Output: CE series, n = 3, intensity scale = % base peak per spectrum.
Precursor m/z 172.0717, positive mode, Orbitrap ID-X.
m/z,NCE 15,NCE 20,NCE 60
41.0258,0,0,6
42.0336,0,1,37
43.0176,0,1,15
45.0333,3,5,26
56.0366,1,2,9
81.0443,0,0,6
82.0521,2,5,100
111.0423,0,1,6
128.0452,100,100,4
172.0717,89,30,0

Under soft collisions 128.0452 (C4H6N3O2+) leads; under hard collisions 82.0521 (C4H6N2+) leads.
{"adduct": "[M+H]+", "fragments": "128.0452 C4H6N3O2+; 82.0521 C4H6N2+; 45.0333 C2H5O+; 43.0176 C2H3O+", "formula": "C6H9N3O3", "class": "Imidazoles", "name": "metronidazole", "smiles": "[N+](=O)([O-])c1cnc(C)n1CCO"}
